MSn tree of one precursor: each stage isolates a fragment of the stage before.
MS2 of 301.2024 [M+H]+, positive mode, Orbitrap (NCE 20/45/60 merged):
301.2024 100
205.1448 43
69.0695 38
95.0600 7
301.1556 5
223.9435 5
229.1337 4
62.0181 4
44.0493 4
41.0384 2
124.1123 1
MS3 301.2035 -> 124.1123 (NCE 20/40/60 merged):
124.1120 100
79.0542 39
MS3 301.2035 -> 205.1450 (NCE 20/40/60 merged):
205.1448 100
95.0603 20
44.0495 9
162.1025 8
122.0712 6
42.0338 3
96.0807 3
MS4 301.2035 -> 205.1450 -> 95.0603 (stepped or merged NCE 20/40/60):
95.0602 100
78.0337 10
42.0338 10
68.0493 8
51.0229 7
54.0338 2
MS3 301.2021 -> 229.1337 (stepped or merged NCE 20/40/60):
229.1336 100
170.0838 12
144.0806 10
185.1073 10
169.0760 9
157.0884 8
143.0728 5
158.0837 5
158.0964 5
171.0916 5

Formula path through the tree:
C17H25N4O+ -(C9H11N3O)-> C8H14N+
C17H25N4O+ -(C6H8O)-> C11H17N4+ -(C6H10N2)-> C5H7N2+
formula: C17H24N4O
smiles: Cc1cc(N2CC3CN(C(=O)C4CCCC4)CC3C2)ncn1
